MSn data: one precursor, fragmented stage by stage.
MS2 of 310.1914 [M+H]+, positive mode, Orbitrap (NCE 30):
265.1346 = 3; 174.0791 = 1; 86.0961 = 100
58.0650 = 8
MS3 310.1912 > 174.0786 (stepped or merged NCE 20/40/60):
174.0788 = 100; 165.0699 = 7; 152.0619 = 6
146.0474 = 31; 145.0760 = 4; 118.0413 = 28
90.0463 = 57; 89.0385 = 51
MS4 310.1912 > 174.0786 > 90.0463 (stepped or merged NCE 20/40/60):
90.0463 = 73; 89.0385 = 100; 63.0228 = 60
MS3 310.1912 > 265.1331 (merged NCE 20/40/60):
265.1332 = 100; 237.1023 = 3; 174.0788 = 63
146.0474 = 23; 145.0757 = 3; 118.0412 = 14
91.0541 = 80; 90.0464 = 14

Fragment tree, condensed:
C19H24N3O+ -(C9H14N)-> C10H10N2O+ -(C3H4N2O)-> C7H6+
C19H24N3O+ -(C2H7N)-> C17H17N2O+
formula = C19H23N3O
class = Indazoles
smiles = CN(C)CCCOc1nn(Cc2ccccc2)c2ccccc12
name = Benzydamine
